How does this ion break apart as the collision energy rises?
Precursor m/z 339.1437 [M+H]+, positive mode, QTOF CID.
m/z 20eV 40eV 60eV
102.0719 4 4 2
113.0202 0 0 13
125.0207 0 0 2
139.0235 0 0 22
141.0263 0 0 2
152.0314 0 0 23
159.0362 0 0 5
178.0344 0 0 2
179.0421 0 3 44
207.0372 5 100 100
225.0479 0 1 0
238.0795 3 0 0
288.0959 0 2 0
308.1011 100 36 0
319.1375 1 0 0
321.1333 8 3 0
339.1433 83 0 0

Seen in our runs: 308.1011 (C15H13F3N3O+) tops the low-energy scan, 207.0372 (C10H5F2N2O+) tops the high-energy scan.
FRAGMENTS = 308.1011 C15H13F3N3O+; 207.0372 C10H5F2N2O+; 179.0421 C9H5F2N2+; 113.0202 C6H3F2+
FORMULA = C16H17F3N4O
SMILES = CNCC1CC(F)CN1C(=O)c1ccn(-c2c(F)cccc2F)n1
